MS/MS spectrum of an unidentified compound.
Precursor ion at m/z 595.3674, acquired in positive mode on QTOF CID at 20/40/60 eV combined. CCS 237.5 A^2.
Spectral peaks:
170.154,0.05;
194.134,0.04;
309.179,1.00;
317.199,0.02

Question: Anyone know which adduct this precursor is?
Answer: [2M+Na]+
Question: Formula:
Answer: C14H26N2O4
Question: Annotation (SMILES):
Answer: CC1CN(C(C(=O)NCCC(=O)O)C(C)C)CC(C)O1
